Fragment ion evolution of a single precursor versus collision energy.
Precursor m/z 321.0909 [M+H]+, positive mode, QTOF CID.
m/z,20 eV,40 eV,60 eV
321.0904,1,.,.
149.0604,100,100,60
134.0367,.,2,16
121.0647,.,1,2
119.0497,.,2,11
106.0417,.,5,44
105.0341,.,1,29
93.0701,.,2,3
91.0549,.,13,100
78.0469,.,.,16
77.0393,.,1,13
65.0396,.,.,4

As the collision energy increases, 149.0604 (C9H9O2+) gives way to 91.0549 (C7H7+) as the dominant ion.
Fragments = 149.0604 C9H9O2+, 134.0367 C8H6O2+, 119.0497 C8H7O+, 106.0417 C7H6O+, 105.0341 C7H5O+, 91.0549 C7H7+, 78.0469 C6H6+, 77.0393 C6H5+
Formula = C15H16N2O4S
Smiles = COc1cc(C)ccc1C(=O)NC(C)c1ncc(C(=O)O)s1
